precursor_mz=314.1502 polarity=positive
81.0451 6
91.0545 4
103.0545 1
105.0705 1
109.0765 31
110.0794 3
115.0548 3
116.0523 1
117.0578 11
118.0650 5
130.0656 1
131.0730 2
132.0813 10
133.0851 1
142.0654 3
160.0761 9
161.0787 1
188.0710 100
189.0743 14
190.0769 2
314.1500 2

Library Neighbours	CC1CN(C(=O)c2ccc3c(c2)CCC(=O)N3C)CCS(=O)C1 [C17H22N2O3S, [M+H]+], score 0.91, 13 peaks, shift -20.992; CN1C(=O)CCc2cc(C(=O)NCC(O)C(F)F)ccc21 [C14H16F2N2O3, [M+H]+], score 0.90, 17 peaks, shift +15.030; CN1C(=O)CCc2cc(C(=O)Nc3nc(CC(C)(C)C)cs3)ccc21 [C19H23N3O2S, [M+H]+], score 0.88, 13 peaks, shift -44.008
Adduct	[M+H]+
Candidate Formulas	C17H19N3O3 (+0.9 ppm), C11H20N7O2P (+4.2 ppm), C12H28ClN3S2 (+5.1 ppm); 35 CHNOPSFCl formulas within 10 ppm
Formula	C17H19N3O3
Fragments	188.0710 C11H10NO2+; 160.0761 C10H10NO+; 132.0813 C9H10N+; 117.0578 C8H7N+; 109.0765 C6H9N2+
Groups	ester; lactam; benzene ring; pyrazole
Smiles	CN1C(=O)CCc2cc(C(=O)OCCCn3cccn3)ccc21
Instrument	Bruker timsTOF Pro 2
Collision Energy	20/40/60 eV combined
Ccs	179.6
